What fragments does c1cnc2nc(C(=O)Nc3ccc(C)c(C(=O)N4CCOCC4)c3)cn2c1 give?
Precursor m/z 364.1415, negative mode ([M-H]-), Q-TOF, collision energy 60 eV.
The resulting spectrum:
+++ over 30%:
118.0413 [C6H4N3-]
++ 5 to 30%:
92.0253 / 91.0294
+ up to 5%:
77.0145
CCS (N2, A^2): 197.9
